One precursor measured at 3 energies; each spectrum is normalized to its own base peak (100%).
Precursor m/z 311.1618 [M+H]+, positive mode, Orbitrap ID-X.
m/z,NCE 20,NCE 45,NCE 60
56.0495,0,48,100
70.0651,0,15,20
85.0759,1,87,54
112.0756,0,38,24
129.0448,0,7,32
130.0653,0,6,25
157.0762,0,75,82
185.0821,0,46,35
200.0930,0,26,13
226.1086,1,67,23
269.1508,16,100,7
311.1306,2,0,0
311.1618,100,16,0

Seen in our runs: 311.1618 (C16H19N6O+) tops the low-energy scan, 56.0495 (C3H6N+) tops the high-energy scan.
Question: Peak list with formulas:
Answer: 269.1508 C14H17N6+; 226.1086 C12H12N5+; 200.0930 C10H10N5+; 185.0821 C10H9N4+; 112.0756 C6H10NO+; 85.0759 C4H9N2+; 70.0651 C4H8N+; 56.0495 C3H6N+
Question: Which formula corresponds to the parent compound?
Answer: C16H18N6O
Question: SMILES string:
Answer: CC(=O)N1CCN(c2nn3c(C)nnc3c3ccccc23)CC1
